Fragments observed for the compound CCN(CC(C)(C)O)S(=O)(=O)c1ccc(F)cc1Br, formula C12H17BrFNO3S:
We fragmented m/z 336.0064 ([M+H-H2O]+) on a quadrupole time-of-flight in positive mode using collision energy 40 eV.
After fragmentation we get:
84.0813/7 (C5H10N+)
94.0216/8 (C6H3F+)
98.0965/11 (C6H12N+)
160.9402/6
172.9404/100 (C6H3BrF+)
188.9358/39
200.9469/48
220.9077/24 (C6H3BrFOS+)
236.9020/12 (C6H3BrFO2S+)
CCS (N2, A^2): 153.2
